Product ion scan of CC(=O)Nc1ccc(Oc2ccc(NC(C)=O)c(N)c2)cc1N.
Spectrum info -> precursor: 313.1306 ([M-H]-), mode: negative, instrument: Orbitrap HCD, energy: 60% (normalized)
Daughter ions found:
m/z | 41.003 | 82.029 | 94.029 | 107.060 | 109.040 | 121.040 | 122.047 | 123.055 | 124.039 | 146.047 | 165.065 | 229.108
INTENSITY | 0.05 | 0.05 | 0.06 | 0.04 | 0.05 | 0.30 | 1.00 | 0.07 | 0.09 | 0.07 | 0.19 | 0.16
ion | C2HO- | - | - | C6H7N2- | - | C6H5N2O- | C6H6N2O- | C6H7N2O- | - | C8H6N2O- | C8H9N2O2- | C12H13N4O-
